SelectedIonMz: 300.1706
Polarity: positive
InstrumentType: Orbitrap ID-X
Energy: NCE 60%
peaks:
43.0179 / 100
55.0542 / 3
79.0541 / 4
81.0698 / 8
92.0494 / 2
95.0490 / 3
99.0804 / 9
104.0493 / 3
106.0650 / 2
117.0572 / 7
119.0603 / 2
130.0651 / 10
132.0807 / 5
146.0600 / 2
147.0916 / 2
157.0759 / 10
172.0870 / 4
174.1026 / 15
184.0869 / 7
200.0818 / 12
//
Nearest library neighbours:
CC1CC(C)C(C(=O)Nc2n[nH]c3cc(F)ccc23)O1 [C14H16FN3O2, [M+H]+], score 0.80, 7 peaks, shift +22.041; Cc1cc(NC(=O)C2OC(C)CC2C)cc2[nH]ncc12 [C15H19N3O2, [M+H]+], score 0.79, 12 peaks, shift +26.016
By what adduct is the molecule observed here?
[M+H]+
Possible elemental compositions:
C17H21N3O2 (-0.2 ppm), C9H25N5O4S (+2.0 ppm), C11H27Cl2N5 (-3.4 ppm); 12 CHNOPSFCl formulas within 5 ppm
What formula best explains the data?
C17H21N3O2
Deduced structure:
Cc1cn(-c2ccccc2)nc1NC(=O)C1OC(C)CC1C
